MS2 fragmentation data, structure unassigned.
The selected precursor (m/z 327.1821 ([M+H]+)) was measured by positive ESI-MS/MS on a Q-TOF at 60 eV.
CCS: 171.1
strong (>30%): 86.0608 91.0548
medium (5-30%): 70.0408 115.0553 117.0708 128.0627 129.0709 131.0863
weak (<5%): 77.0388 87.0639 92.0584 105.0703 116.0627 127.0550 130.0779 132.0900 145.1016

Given [M+H]+, one obtains M = 327.1821 - 1.0073 = 326.1748 Da.
Candidate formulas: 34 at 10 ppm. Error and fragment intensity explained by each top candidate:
C18H22N4O2 +1.7 ppm, 100%
C15H23FN4O3 -1.8 ppm, 98%
C16H27N2O3P -3.4 ppm, 93%
C11H19FN10O +6.4 ppm, 97%
C15H26N4O2S -8.7 ppm, 98%
Coverage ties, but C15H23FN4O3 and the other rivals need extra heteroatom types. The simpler C18H22N4O2 is right (+1.7 ppm; RDBE 10).
Subformula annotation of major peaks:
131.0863 C10H11+, loss of C8H12N4O2
129.0709 C10H9+, loss of C8H14N4O2
128.0627 C10H8+, loss of C8H15N4O2
117.0708 C9H9+, loss of C9H14N4O2
116.0627 C9H8+, loss of C9H15N4O2
115.0553 C9H7+, loss of C9H16N4O2
91.0548 C7H7+, loss of C11H16N4O2; benzyl/tropylium
86.0608 C4H8NO+, loss of C14H15N3O
70.0408 C2H4N3+, loss of C16H19NO2
Here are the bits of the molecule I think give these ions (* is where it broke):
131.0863 *C1CC1Cc1ccccc1
129.0709 *C1CC1Cc1ccccc1
117.0708 *CC(*)Cc1ccccc1
116.0627 *CC(*)Cc1ccccc1
Confirmed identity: rac-2-[(1R,2R)-2-benzylcyclopropyl]-1-[3-(1H-1,2,4-triazol-3-yl)morpholin-4-yl]ethan-1-one, C18H22N4O2, O=C(CC1CC1Cc1ccccc1)N1CCOCC1c1nc[nH]n1
